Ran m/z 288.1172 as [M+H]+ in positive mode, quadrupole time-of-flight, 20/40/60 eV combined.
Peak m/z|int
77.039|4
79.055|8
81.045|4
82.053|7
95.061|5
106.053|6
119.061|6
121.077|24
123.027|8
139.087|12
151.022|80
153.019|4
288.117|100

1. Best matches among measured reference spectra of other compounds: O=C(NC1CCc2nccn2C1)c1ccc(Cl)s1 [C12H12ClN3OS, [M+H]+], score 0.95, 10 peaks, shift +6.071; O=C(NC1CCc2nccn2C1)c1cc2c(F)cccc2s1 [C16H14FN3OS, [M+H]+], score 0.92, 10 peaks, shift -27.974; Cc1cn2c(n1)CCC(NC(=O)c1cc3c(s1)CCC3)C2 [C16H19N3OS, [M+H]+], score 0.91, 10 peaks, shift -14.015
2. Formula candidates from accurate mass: C10H20F2NO4P (+0.4 ppm), C15H17N3OS (+2.4 ppm), C7H21N5O3S2 (+4.7 ppm), C12H15F2N3O3 (+6.2 ppm), C7H13F4N7O (-6.4 ppm); 29 CHNOPSFCl formulas within 10 ppm
3. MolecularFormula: C15H17N3OS
4. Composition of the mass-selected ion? C15H18N3OS+
5. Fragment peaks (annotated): 151.022 C8H7OS+, 123.027 C7H7S+, 121.077 C7H9N2+, 106.053 C6H6N2+, 82.053 C4H6N2+
6. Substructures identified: amide, thiophene, imidazole
7. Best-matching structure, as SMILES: O=C(NC1CCc2nccn2C1)c1cc2c(s1)CCC2
